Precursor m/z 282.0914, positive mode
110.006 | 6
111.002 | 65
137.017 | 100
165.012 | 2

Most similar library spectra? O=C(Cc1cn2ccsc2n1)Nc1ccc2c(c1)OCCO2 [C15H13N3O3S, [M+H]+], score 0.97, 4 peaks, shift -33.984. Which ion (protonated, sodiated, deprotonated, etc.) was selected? [M+H]+. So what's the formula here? C12H15N3O3S. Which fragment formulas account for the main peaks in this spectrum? 137.017 C6H5N2S+. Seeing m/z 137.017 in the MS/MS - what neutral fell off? C6H11NO3. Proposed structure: COC(=O)C(C)(C)NC(=O)Cc1cn2ccsc2n1. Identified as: methyl 2-(2-{imidazo[2,1-b][1,3]thiazol-6-yl}acetamido)-2-methylpropanoate. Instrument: Bruker timsTOF Pro 2. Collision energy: 60 eV. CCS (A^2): 163.5.
